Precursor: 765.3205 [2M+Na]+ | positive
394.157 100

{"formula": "C20H25N3O2S", "instrument": "Bruker timsTOF Pro 2", "collision_energy": "40 eV", "ccs": "264.4"}
